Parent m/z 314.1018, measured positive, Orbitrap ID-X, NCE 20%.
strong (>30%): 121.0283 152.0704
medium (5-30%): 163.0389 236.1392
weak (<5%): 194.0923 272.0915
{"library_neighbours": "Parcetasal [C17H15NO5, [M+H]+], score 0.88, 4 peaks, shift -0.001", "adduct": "[M+H]+", "formula": "C17H15NO5", "rdbe": "11", "class": "Phenylpropanoids and polyketides > Depsides and depsidones", "name": "Benorilate", "smiles": "O(C(=O)c1ccccc1OC(C)=O)c1ccc(NC(C)=O)cc1"}
